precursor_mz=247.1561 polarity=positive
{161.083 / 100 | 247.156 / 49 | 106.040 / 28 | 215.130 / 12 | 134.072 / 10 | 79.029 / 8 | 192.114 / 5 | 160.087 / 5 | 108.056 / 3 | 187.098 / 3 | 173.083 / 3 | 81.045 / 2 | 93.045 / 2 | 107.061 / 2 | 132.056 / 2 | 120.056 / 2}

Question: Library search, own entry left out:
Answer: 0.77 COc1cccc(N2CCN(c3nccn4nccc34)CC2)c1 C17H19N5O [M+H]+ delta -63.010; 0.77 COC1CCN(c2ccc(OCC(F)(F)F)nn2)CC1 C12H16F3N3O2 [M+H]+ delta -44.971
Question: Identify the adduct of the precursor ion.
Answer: [M+H]+
Question: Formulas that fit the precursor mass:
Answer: C13H18N4O (+3.1 ppm), C11H23N2O2P (-3.6 ppm), C8H18F4N4 (+8.4 ppm), C12H22O5 (+8.5 ppm); 7 CHNOPSFCl formulas within 10 ppm
Question: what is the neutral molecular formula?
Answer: C13H18N4O
Question: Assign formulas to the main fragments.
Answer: 215.130 C12H15N4+; 192.114 C10H14N3O+; 161.083 C8H9N4+; 160.087 C9H10N3+; 134.072 C7H8N3+; 106.040 C5H4N3+
Question: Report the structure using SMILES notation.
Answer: c1c(C#N)nc(CC)nc1N1CCC(OC)CC1
Question: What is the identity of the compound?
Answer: 2-ethyl-6-(4-methoxypiperidin-1-yl)pyrimidine-4-carbonitrile
Question: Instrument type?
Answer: Bruker timsTOF Pro 2
Question: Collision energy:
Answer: 40 eV
Question: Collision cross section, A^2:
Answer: 161.6
